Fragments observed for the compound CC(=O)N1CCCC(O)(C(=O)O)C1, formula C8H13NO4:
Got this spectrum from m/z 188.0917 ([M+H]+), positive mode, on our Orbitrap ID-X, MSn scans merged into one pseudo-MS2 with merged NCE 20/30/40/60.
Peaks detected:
strong (>30%): 146.0811 [C6H12NO3+] 100.0755 [C5H10NO+] 128.0705 [C6H10NO2+]
medium (5-30%): 142.0861 [C7H12NO2+] 56.0494 [C3H6N+] 188.0916 [C8H14NO4+] 82.0650 [C5H8N+] 68.0494 [C4H6N+]
